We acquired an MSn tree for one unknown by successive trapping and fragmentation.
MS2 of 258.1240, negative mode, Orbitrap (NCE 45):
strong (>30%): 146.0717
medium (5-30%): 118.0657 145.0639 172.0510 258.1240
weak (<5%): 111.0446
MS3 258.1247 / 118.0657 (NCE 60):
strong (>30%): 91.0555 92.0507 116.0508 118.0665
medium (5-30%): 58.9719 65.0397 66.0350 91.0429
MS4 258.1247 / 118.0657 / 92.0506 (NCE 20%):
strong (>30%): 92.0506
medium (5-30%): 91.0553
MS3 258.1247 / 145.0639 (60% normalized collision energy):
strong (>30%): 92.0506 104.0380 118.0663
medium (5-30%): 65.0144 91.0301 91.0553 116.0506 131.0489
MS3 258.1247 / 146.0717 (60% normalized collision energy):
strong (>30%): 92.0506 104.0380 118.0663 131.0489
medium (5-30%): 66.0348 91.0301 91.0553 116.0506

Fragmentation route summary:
C14H16N3O2-, minus C6H9O2 gives C8H7N3-
C14H16N3O2-, minus C6H8O2 gives C8H8N3-
{"adduct": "[M-H]-", "formula": "C14H17N3O2", "smiles": "C1COCCC1C(=O)Nc1ccc2c(C)[nH]nc2c1"}
